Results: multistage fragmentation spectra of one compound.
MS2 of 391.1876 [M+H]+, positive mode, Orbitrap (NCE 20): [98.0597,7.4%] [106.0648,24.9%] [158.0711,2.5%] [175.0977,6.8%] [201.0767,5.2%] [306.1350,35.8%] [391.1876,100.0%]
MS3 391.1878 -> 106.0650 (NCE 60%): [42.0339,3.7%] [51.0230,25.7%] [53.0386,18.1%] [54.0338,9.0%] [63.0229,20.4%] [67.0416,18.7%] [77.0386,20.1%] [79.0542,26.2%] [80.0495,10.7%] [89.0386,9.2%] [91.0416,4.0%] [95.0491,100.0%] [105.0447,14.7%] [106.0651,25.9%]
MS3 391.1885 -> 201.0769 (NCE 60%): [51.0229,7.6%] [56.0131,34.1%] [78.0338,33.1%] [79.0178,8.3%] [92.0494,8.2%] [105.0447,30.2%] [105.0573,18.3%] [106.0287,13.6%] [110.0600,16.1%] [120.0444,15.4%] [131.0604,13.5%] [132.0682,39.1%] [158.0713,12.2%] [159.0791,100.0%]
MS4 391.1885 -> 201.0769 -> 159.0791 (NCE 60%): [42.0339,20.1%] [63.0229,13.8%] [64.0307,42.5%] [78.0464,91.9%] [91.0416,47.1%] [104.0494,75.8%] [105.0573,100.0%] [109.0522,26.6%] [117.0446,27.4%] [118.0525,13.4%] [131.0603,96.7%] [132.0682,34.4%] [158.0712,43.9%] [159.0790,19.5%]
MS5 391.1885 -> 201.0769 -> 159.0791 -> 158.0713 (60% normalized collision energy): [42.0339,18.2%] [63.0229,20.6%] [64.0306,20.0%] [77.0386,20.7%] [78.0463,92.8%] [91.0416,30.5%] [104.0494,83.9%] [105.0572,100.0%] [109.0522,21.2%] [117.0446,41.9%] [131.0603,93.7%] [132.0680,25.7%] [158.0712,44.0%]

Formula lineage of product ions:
C21H23N6O2+ -(C14H15N5O2)-> C7H8N+
C21H23N6O2+ -(C11H14N2O)-> C10H9N4O+ -(CNO)-> C9H9N3+ -(H)-> C9H8N3+
FORMULA: C21H22N6O2
SMILES: C(c1ccc(NC(=O)NCc2ccc(-n3ccnc3)nc2)cc1)N1CCCC1=O
